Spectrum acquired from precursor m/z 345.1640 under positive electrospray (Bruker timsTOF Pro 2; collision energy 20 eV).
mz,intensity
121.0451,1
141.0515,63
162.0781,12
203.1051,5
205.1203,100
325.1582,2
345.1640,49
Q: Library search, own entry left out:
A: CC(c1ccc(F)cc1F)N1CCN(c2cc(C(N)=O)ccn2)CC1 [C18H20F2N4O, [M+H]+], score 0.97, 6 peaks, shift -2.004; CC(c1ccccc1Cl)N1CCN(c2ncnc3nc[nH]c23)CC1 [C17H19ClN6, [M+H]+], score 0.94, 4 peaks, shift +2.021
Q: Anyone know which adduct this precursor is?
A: [M+H]+
Q: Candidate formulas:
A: C17H18F2N6 (+1.8 ppm), C10H24N4O9 (+7.0 ppm), C12H25FN2O8 (-8.0 ppm); 63 CHNOPSFCl formulas within 10 ppm
Q: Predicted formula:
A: C17H18F2N6
Q: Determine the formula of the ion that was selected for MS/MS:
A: C17H19F2N6+
Q: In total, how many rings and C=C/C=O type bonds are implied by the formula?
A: 11
Q: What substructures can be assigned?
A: tertiary amine; benzene ring; piperazine; imidazole; pyrimidine; aryl fluoride
Q: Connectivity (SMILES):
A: c1c(F)ccc(C(C)N2CCN(c3ncnc4nc[nH]c34)CC2)c1F
